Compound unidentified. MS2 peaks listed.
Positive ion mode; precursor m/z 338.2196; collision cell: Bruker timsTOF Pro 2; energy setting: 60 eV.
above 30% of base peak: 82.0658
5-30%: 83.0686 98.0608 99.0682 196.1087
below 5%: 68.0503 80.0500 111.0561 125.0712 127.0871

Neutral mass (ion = [M+H]+): 338.2196 - 1.0073 = 337.2123 Da.
Neutral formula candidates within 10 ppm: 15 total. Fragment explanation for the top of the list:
C13H28FN5O4 -0.6 ppm, 93%
C16H27N5O3 +2.8 ppm, 96%
C11H25F2N9O -8.0 ppm, 96%
Equal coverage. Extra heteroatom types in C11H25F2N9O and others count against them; C16H27N5O3 stands (+2.8 ppm, RDBE 6).
Interpreting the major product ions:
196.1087 C9H14N3O2+, loss of C7H14N2O
98.0608 C5H8NO+, loss of C11H20N4O2
82.0658 C5H8N+, loss of C11H20N4O3
80.0500 C5H6N+, loss of C11H22N4O3
68.0503 C4H6N+, loss of C12H22N4O3
Fragment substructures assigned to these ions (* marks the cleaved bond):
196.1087 *CN1CC(O)C(Oc2cnn(C)c2)C1
98.0608 *CN1CC(*)C(O)C1
82.0658 *CCN(C)CC*
On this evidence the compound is 3-[(3R,4R)-3-hydroxy-4-[(1-methyl-1H-pyrazol-4-yl)oxy]pyrrolidin-1-yl]-1-(4-methylpiperazin-1-yl)propan-1-one (C16H27N5O3), SMILES CN1CCN(C(=O)CCN2CC(O)C(Oc3cnn(C)c3)C2)CC1.
Note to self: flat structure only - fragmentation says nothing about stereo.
